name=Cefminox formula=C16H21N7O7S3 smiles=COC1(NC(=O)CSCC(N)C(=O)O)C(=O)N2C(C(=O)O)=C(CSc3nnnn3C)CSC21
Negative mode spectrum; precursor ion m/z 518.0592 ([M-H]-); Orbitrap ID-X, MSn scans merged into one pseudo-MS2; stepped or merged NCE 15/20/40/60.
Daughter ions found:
# ProductMz Intensity
42.0095 1.00
115.0078 0.86
248.0490 0.57
162.0302 0.42
91.0298 0.37
135.0196 0.25
214.0613 0.19
142.9675 0.17
57.9753 0.15
238.0468 0.14
370.0166 0.14
104.0377 0.13
